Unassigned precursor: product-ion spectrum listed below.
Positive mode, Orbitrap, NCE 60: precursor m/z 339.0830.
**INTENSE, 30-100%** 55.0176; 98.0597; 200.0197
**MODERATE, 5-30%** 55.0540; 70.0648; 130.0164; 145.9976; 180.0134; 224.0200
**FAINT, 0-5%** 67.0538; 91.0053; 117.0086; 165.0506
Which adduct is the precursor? [M+H]+. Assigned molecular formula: C12H14ClF3N4O2. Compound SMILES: O=C(CC1CCCC(=O)N1)Nc1nn(CC(F)(F)F)cc1Cl.
